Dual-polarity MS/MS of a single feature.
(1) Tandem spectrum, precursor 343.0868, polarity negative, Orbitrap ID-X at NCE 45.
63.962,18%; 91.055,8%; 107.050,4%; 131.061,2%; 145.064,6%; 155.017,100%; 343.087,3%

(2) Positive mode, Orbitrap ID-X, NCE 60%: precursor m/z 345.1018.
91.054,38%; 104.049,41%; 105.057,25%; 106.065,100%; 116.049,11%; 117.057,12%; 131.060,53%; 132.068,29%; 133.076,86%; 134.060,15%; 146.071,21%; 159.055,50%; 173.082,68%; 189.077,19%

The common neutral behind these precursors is 344.0941 from 343.0868 as [M-H]-; 344.0945 from 345.1018 as [M+H]+.
Question: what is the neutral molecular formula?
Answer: C16H16N4O3S
Question: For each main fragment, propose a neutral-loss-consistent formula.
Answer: from the [M-H]- precursor, 155.017 C7H7O2S-, 145.064 C8H7N3-, 91.055 C7H7-, 63.962 O2S-
Question: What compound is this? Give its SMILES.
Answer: Cc1ccc(S(=O)(=O)Nc2cccc(-n3cn[nH]c3=O)c2C)cc1
